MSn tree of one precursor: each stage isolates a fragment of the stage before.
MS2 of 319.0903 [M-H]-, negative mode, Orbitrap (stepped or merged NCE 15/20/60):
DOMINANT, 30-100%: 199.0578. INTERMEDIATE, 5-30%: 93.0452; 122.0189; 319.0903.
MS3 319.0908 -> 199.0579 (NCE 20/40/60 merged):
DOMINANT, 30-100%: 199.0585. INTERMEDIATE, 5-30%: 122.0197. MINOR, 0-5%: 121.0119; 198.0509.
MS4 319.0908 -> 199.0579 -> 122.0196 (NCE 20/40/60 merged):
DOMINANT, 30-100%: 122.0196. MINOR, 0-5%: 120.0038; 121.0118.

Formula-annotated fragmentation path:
C19H15N2OS- -(C6H4N2O)-> C13H11S- -(C6H5)-> C7H6S-
- From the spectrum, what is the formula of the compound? C19H16N2OS
- Top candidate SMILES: O=C(Nc1ccncc1)C(Sc1ccccc1)c1ccccc1
